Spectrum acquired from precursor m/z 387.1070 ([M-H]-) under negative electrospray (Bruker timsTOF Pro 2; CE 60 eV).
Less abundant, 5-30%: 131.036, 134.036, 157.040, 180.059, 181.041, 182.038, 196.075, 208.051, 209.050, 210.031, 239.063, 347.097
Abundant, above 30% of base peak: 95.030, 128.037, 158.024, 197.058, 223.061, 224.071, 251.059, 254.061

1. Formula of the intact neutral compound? C19H15F3N4O2
2. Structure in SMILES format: Cc1[nH]nc(C(F)F)c1NC(=O)c1cccc(NC(=O)c2ccc(F)cc2)c1
3. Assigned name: N-[3-(difluoromethyl)-5-methyl-1H-pyrazol-4-yl]-3-(4-fluorobenzamido)benzamide
